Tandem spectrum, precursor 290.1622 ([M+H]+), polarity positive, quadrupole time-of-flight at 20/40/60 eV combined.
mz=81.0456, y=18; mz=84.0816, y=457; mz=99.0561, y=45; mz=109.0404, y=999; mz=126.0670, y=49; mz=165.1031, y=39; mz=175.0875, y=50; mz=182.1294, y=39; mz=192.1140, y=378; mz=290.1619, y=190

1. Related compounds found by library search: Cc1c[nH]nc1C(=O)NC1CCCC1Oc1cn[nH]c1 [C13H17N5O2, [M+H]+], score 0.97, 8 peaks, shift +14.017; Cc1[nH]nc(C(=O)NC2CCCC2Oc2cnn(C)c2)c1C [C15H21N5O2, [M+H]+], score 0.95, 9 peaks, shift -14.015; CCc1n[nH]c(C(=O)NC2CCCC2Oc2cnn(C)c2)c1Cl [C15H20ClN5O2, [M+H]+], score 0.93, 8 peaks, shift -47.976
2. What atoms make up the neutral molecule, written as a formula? C14H19N5O2
3. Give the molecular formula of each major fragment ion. 192.1140 C10H14N3O+, 109.0404 C5H5N2O+, 84.0816 C5H10N+
4. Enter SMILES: Cc1c[nH]nc1C(=O)NC1CCCC1Oc1cnn(C)c1
